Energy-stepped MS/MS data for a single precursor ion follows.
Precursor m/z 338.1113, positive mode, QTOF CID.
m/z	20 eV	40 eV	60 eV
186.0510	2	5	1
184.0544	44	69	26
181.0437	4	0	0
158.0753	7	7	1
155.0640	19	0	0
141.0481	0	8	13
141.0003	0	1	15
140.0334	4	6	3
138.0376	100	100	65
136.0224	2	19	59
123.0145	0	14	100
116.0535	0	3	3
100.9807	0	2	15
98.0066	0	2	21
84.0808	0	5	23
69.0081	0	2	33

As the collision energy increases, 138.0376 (C7H8NS+) gives way to 123.0145 (C6H5NS+) as the dominant ion.
ADDUCT	[M+H]+
FRAGMENTS	184.0544 C7H10N3OS+; 155.0640 C7H11N2S+; 141.0481 C6H9N2S+; 141.0003 C4H3N3OS+; 138.0376 C7H8NS+; 136.0224 C7H6NS+; 123.0145 C6H5NS+; 98.0066 C4H4NS+
FORMULA	C14H19N5OS2
SMILES	CCCCc1nnc(NC(=O)NC(c2nccs2)C2CC2)s1
